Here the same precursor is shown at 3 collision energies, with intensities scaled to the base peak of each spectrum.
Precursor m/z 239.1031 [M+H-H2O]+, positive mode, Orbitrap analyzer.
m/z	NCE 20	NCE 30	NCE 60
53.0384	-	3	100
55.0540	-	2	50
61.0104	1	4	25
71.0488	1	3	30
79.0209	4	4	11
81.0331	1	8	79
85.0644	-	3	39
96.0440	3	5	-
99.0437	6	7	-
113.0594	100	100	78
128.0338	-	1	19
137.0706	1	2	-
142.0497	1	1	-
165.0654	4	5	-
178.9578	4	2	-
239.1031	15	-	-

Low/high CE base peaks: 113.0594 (C6H9O2+) / 53.0384 (C4H5+).
Q: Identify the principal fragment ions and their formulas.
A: 128.0338 C5H6NO3+; 113.0594 C6H9O2+; 85.0644 C5H9O+; 81.0331 C5H5O+; 71.0488 C4H7O+; 55.0540 C4H7+; 53.0384 C4H5+
Q: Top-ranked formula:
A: C11H16N2O5
Q: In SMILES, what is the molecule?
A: o1nc(C(=O)NC(C)(COC)CC(=O)O)cc1C
